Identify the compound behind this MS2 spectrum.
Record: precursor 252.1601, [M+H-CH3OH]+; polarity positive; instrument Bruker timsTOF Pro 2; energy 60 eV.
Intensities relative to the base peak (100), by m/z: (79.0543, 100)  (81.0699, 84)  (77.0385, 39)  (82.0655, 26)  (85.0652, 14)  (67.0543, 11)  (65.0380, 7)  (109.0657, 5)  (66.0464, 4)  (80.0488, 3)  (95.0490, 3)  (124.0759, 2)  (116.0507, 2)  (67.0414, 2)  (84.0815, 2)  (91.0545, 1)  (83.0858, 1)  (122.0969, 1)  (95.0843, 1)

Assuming [M+H-CH3OH]+, what neutral mass results? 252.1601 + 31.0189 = 283.1790 Da.
For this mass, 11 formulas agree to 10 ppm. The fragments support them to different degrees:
C8H25N7O2S 0.0 ppm, 47%
C15H25NO4 +2.4 ppm, 99%
C13H22FN5O -6.4 ppm, 98%
C8H22FN7O3 +7.8 ppm, 50%
Coverage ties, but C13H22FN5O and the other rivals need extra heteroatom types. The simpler C15H25NO4 is right (+2.4 ppm; RDBE 4).
Fragments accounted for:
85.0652 C5H9O+, loss of C9H13NO2
82.0655 C5H8N+, loss of C9H14O3
81.0699 C6H9+, loss of C8H13NO3
79.0543 C6H7+, loss of C8H15NO3
77.0385 C6H5+, loss of C8H17NO3
Q: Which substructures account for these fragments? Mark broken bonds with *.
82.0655 *C1CCN(*)CC1
81.0699 *C1(*)CCCCC1
79.0543 *C1(*)CCCCC1
Structure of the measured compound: 2-[1-(1-methoxycyclohexanecarbonyl)piperidin-4-yl]acetic acid, C15H25NO4, COC1(C(=O)N2CCC(CC(=O)O)CC2)CCCCC1.
